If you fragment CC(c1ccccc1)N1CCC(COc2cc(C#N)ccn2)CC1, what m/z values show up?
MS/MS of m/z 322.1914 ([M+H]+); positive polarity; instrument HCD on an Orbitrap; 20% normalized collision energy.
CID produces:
mz,intensity,formula
322.192,15,C20H24N3O+
218.129,3,C12H16N3O+
202.159,45,C14H20N+
105.070,65,C8H9+
98.096,100,C6H12N+
